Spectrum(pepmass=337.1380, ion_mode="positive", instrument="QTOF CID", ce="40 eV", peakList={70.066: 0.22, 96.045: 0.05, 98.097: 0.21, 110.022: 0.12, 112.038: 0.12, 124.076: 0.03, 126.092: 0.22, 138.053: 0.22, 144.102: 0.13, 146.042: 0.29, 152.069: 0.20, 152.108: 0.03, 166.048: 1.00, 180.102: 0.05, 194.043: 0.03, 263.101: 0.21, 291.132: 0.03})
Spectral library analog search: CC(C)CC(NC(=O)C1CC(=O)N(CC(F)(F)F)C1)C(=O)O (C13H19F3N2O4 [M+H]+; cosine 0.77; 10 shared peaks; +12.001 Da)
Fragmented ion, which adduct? [M+H]+
Uncharged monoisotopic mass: 336.1297
Best-fit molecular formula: C14H19F3N2O4
What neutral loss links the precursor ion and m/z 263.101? C3H6O2
Tentative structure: CC(CN(C(=O)C1CC(=O)N(CC(F)(F)F)C1)C1CC1)C(=O)O
